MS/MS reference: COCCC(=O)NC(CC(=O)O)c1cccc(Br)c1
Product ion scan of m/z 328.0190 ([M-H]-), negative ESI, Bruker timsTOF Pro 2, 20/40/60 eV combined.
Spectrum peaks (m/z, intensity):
78.9180 <21> [Br-]
102.0553 <91> [C4H8NO2-]
180.9659 <4> [C8H6Br-]
197.9935 <2> [C8H9BrN-]
224.9570 <5> [C9H6BrO2-]
241.9820 <70> [C9H9BrNO2-]
295.9926 <24> [C12H11BrNO3-]
328.0182 <100> [C13H15BrNO4-]
